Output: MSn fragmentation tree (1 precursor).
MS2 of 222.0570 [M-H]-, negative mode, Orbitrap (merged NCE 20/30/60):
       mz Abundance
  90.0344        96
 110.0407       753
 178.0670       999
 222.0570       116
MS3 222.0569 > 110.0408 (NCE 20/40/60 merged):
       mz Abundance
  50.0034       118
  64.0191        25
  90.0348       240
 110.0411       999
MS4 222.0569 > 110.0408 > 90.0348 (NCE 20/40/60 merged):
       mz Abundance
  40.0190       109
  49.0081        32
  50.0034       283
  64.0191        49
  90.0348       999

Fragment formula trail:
C11H9FNO3- -(C5H4O3)-> C6H5FN- -(FH)-> C6H4N-
{"formula": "C11H10FNO3", "smiles": "O=C(O)C1(C(=O)Nc2cccc(F)c2)CC1"}
